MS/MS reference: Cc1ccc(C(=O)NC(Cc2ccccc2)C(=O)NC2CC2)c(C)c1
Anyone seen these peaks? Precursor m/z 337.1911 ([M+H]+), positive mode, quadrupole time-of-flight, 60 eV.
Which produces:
strong (>30%): 133.0651 105.0704
medium (5-30%): 103.0549 79.0547 77.0389
CCS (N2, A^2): 265.7
